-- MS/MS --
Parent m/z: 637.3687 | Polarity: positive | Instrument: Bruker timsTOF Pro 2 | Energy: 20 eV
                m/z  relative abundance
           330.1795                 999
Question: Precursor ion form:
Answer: [2M+Na]+
Question: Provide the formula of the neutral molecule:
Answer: C16H25N3O3
Question: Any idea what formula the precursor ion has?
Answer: C32H50N6NaO6+
Question: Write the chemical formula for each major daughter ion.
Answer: 330.1795 C16H25N3NaO3+
